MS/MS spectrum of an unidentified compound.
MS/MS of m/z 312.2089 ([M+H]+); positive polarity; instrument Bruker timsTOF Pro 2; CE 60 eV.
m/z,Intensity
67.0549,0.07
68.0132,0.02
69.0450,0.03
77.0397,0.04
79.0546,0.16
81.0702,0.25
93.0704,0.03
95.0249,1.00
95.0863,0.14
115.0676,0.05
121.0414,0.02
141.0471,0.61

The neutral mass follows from [M+H]+ as 312.2089 - 1.0073 = 311.2016 Da.
14 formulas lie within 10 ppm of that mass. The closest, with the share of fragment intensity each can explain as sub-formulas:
C18H30ClNO +0.1 ppm, 97%
C17H30NO2P +0.7 ppm, 99%
C16H26FN3O2 +2.3 ppm, 100%
C16H29N3OS -4.9 ppm, 98%
Fragments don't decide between C16H26FN3O2 and C17H30NO2P here. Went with C16H26FN3O2 (+2.3 ppm, RDBE 5).
Reading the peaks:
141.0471 C6H6FN2O+, loss of C10H21NO
115.0676 C5H8FN2+, loss of C11H19NO2
95.0863 C7H11+, loss of C9H16FN3O2
81.0702 C6H9+, loss of C10H18FN3O2
79.0546 C6H7+, loss of C10H20FN3O2
67.0549 C5H7+, loss of C11H20FN3O2
Output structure CC(C)C(NC(=O)c1cnn(CCF)c1)C1(CO)CCCC1, formula C16H26FN3O2.
